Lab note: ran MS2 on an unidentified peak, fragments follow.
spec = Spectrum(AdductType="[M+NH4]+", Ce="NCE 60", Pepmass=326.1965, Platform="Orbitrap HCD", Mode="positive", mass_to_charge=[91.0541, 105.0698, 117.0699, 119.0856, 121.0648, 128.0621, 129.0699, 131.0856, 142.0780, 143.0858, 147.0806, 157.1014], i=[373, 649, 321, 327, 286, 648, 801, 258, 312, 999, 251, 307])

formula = C17H24O5
name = Inulicin
smiles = C=C1C(=O)OC2CC(C)=C(C(C)CCCOC(C)=O)C(O)C12
